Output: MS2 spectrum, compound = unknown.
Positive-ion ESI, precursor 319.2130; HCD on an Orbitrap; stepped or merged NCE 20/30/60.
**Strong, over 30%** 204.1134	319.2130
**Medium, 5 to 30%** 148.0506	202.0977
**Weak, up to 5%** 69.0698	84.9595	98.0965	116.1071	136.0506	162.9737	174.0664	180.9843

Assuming [M+H]+, what neutral mass results? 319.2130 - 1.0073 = 318.2057 Da.
Formula: C17H26N4O2, +0.5 ppm, RDBE 7 (one of 8 candidates at 5 ppm).
Here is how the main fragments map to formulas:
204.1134 C11H14N3O+, loss of C6H13NO
202.0977 C11H12N3O+, loss of C6H15NO
174.0664 C9H8N3O+, loss of C8H19NO
148.0506 C7H6N3O+, loss of C10H21NO
136.0506 C6H6N3O+, loss of C11H21NO
116.1071 C6H14NO+, loss of C11H13N3O
69.0698 C5H9+, loss of C12H18N4O2
Fragmentation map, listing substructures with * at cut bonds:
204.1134 *C(=O)Nc1ccc(N2CCCCC2)nc1
202.0977 *C(=O)Nc1ccc(N2CCCCC2)nc1
116.1071 *N1CCC(O)(CC)C1
69.0698 *CCCCC*
In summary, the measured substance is CCC1(O)CCN(C(=O)Nc2ccc(N3CCCCC3)nc2)C1, of composition C17H26N4O2.
